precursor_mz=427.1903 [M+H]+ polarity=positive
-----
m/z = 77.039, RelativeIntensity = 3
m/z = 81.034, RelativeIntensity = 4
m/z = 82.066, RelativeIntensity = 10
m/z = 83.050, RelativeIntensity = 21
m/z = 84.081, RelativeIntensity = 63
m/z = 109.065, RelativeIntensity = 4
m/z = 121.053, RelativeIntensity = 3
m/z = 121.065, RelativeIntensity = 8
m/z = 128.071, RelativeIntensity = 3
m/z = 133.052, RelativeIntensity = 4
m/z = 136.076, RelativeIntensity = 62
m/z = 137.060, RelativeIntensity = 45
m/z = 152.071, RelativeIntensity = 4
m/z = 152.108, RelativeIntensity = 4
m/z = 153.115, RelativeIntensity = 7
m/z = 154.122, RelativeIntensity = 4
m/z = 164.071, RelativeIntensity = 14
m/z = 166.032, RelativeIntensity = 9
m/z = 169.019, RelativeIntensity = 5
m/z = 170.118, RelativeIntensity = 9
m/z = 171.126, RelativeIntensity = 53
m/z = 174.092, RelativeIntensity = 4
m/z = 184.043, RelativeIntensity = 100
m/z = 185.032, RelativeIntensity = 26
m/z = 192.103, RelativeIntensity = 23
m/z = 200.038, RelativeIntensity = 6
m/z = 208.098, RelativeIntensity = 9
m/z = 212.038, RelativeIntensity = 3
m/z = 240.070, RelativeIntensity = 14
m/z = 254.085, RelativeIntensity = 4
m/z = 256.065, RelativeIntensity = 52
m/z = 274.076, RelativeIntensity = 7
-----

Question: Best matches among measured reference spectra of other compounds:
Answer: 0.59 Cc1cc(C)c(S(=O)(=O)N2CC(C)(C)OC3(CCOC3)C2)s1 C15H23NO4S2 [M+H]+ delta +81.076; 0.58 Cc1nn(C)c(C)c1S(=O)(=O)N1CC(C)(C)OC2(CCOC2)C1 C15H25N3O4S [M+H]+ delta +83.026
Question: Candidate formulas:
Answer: C11H30ClF2N8O3P (-1.1 ppm), C20H30N2O6S (+1.3 ppm), C13H30F4N6OS2 (-6.7 ppm), C18H30N6O2S2 (-9.7 ppm); 150 CHNOPSFCl formulas within 10 ppm
Question: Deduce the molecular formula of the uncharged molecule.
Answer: C20H30N2O6S
Question: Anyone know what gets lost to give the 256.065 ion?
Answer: C9H17NO2
Question: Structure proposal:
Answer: c1(OC)ccc(S(=O)(=O)N2CC(C)(C)OC3(CCOC3)C2)cc1CNC(=O)CC
Question: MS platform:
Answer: Bruker timsTOF Pro 2
Question: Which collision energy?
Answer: 40 eV
Question: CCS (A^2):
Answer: 193.0
